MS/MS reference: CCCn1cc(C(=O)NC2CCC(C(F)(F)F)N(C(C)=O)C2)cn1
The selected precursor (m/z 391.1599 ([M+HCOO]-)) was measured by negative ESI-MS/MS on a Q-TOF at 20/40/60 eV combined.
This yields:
S > 30 %: 345.1545
M 5–30 %: 303.1428 233.1404 109.0766
W ≤ 5 %: 263.1305
Ion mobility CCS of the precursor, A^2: 189.8
